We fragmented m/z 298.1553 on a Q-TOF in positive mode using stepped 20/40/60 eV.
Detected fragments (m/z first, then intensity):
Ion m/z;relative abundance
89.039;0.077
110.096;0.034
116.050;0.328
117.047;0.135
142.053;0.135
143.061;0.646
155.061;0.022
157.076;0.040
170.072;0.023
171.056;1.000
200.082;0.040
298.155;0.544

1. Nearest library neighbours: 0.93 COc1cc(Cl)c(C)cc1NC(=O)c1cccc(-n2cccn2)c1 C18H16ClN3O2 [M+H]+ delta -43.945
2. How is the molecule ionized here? [M+H]+
3. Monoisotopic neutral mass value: 297.1477
4. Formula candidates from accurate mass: C17H19N3O2 (+1.0 ppm), C11H25Cl2N5 (-2.3 ppm), C10H24N3O5P (+9.0 ppm); 22 CHNOPSFCl formulas within 10 ppm
5. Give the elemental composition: C17H19N3O2
6. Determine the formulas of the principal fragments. 171.056 C10H7N2O+; 143.061 C9H7N2+; 116.050 C8H6N+
7. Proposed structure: O=C(c1cccc(-n2cccn2)c1)N1CC(C2CCOC2)C1
